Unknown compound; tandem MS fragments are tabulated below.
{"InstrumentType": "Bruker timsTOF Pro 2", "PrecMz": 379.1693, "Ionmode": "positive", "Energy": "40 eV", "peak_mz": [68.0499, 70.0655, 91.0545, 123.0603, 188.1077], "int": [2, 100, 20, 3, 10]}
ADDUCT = [M+H]+
DIAGNOSTIC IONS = 91.0545 = benzyl/tropylium, 70.0655 = pyrrolinium (proline/pyrrolidine immonium)
FORMULA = C19H26N2O4S
SMILES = CC1(C)CN(C(=O)C2CCCN2C(=O)Cc2ccccc2)CCS1(=O)=O
NAME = 2,2-dimethyl-4-[1-(2-phenylacetyl)pyrrolidine-2-carbonyl]-1lambda6-thiomorpholine-1,1-dione
